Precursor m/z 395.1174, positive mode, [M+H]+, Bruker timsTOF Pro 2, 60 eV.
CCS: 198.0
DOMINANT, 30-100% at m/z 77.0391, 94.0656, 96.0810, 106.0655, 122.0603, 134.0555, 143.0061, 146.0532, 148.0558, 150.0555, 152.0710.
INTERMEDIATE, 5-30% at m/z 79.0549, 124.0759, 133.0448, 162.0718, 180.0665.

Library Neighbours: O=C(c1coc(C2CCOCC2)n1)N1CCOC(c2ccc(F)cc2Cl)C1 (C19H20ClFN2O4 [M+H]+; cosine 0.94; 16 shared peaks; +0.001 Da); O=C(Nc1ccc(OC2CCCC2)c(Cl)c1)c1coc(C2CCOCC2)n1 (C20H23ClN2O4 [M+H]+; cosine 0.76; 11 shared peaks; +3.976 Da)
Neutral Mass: 394.1096
Candidate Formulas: C19H20ClFN2O4 (+1.4 ppm), C15H25Cl2N4O2P (+2.3 ppm), C12H25ClF2N4O2S2 (+6.5 ppm), C10H24Cl2N6O6 (-8.4 ppm); 184 CHNOPSFCl formulas within 10 ppm
Formula: C19H20ClFN2O4
Diagnostic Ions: 77.0391 = phenyl
Smiles: O=C(c1coc(C2CCOCC2)n1)N1CCOC(c2ccc(F)c(Cl)c2)C1
